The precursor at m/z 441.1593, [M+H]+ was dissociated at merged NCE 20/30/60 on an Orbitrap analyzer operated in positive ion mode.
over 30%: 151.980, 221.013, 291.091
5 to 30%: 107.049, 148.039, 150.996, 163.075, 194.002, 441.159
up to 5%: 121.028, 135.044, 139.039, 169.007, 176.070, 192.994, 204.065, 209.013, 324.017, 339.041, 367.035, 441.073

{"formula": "C22H24N4O4S", "smiles": "n1c2n(CCC(C)C)c(=O)c3sccc3n2c(=O)n1CC(=O)c1ccc(OCC)cc1"}
